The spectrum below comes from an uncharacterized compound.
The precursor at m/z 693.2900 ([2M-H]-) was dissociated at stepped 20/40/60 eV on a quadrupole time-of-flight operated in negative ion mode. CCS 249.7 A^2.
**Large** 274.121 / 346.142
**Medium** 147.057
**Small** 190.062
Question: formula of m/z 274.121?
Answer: C14H16N3O3-
Question: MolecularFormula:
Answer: C17H21N3O5
Question: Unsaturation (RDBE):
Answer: 9
Question: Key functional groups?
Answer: carboxylic acid, amide, benzene ring, imidazole
Question: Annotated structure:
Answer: Cn1c(=O)[nH]c2ccc(C(=O)N(CCC(=O)O)CC3CCCO3)cc21
